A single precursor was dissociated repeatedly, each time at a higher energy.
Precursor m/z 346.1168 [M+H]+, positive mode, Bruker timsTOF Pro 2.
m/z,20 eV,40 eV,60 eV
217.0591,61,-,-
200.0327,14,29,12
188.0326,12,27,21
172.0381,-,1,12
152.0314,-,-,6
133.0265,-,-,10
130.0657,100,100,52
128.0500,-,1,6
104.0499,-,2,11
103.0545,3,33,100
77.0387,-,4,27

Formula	C18H14F3N3O
Smiles	c1cc(C#N)ccc1C(C)NCc1nc2cc(C(F)(F)F)ccc2o1
